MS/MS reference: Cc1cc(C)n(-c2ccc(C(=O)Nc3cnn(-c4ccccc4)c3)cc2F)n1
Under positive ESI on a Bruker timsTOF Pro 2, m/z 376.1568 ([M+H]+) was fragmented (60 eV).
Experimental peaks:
Dominant (above 30% of base peak): 101.0394 / 121.0458 / 148.0567 / 150.0604 / 169.0771 / 189.0832 [C11H10FN2+] / 190.0909 [C11H11FN2+] / 217.0782 [C12H10FN2O+].
CCS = 202.8
